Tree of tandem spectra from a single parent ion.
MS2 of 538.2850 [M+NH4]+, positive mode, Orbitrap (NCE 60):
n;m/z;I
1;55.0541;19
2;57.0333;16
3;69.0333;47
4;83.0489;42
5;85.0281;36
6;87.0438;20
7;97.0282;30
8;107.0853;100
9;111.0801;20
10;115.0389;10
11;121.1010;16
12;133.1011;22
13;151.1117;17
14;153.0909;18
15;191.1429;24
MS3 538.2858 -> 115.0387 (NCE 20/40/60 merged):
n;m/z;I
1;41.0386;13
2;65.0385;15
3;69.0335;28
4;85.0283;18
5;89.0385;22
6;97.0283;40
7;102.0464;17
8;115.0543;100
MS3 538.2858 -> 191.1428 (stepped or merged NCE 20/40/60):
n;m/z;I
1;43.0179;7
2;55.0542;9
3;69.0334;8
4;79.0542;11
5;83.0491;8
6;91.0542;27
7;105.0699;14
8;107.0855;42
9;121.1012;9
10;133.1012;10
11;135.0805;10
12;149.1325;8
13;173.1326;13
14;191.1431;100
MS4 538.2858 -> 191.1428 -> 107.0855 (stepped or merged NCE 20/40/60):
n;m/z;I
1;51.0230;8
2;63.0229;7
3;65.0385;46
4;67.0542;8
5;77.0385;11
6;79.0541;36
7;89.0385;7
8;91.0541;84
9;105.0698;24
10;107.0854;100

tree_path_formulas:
C24H44NO12+ -(C19H37NO9)-> C5H7O3+
C24H44NO12+ -(C11H25NO11)-> C13H19O+ -(C5H8O)-> C8H11+
- What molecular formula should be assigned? C24H40O12
- Structural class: Fatty acyl glycosides
- Resolved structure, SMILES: CC(C=CC1(O)C(C)CC(=O)CC1(C)C)OC1OC(COC2OCC(O)C(O)C2O)C(O)C(O)C1O
